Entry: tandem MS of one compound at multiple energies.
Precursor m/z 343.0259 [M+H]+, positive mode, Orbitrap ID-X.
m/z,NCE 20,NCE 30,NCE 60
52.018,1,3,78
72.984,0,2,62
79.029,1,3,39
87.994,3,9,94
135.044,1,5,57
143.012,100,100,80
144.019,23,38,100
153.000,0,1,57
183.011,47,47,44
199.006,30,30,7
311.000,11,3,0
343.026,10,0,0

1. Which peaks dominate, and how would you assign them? 311.000 C11H8ClN4O3S+; 183.011 C8H7O3S+; 143.012 C4H4ClN4+; 135.044 C8H7O2+; 79.029 C4H3N2+
2. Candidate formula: C12H11ClN4O4S
3. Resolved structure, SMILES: COC(=O)c1ccccc1S(=O)(=O)NNc1ccc(Cl)nn1
